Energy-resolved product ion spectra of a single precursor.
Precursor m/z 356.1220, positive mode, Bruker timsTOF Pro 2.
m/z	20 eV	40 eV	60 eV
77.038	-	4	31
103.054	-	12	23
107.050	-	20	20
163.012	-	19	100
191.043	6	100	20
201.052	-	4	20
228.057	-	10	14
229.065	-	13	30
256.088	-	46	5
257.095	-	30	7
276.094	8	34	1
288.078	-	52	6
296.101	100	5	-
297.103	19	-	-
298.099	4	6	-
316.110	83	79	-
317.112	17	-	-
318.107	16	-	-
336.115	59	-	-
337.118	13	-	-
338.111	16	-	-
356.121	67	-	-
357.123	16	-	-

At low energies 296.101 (C14H13F3N3O+) dominates the spectrum; 163.012 (C5H2F3N2O+) does so at high energies.
How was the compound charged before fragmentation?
[M+H]+
Interpreted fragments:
338.111 C16H15F3N3O2+, 336.115 C16H16F2N3O3+, 316.110 C16H15FN3O3+, 296.101 C14H13F3N3O+, 288.078 C14H11FN3O3+, 276.094 C14H12F2N3O+, 257.095 C14H13N2O3+, 256.088 C14H11FN3O+
Suggest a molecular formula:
C16H16F3N3O3
Report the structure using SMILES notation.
CCn1ncc(C(=O)Nc2ccc(CCC(=O)O)cc2)c1C(F)(F)F
